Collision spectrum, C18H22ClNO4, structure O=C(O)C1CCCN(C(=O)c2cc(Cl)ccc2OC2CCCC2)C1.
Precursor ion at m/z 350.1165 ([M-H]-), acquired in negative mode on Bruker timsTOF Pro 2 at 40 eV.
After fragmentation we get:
#m/z	height
83.049	4
126.996	95
170.001	4
183.009	5
238.064	100
CCS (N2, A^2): 192.3
